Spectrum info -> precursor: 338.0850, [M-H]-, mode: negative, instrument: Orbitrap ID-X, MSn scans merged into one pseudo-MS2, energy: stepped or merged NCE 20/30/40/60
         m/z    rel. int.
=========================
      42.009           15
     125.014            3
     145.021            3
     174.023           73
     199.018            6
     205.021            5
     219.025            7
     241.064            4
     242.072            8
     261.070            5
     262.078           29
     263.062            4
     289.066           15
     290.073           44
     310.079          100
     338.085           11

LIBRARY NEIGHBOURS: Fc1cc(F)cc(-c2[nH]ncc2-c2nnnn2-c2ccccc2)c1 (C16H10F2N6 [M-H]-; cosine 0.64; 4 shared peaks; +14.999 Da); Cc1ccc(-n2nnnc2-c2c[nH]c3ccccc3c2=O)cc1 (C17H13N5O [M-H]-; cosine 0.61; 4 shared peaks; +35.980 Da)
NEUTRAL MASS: 339.0932
FORMULA: C17H11F2N5O
SMILES: Cc1ccc(-n2nnnc2-c2cnoc2-c2ccc(F)cc2F)cc1
